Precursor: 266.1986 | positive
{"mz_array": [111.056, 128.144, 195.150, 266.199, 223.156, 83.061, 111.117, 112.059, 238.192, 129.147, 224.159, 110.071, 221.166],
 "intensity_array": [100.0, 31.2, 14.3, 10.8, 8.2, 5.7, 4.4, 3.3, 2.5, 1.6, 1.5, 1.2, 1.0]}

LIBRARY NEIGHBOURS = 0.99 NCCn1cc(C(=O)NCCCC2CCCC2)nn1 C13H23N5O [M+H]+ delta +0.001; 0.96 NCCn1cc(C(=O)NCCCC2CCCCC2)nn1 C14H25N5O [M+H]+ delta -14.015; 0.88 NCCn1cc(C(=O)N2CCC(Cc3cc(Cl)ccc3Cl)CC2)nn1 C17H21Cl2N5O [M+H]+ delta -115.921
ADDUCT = [M+H]+
FORMULA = C13H23N5O
GROUPS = amide; primary amine
SMILES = NCCn1cc(C(=O)NCCC2CCCCC2)nn1
NAME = 1-(2-aminoethyl)-N-(2-cyclohexylethyl)-1H-1,2,3-triazole-4-carboxamide
INSTRUMENT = Bruker timsTOF Pro 2
COLLISION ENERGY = 20 eV
